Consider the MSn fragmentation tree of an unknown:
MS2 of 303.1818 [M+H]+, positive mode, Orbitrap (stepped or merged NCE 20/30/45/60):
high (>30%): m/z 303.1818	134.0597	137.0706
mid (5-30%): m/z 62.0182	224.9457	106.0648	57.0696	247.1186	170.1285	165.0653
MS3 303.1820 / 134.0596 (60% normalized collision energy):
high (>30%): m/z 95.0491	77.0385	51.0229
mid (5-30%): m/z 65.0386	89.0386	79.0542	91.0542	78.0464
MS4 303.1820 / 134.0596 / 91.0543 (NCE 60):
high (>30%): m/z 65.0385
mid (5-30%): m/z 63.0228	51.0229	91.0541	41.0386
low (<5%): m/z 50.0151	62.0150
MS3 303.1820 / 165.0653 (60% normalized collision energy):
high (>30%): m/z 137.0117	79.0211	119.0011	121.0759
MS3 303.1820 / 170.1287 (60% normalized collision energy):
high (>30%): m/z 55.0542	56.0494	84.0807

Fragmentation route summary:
C16H23N4O2+, minus C8H15N3O gives C8H8NO+, minus CHNO gives C7H7+
C16H23N4O2+, minus C8H14N2 gives C8H9N2O2+
C16H23N4O2+, minus C8H7NO gives C8H16N3O+
What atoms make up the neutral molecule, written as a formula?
C16H22N4O2
Elucidated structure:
CNc1ccccc1C(=O)N1CCC(N2CCNC2=O)CC1
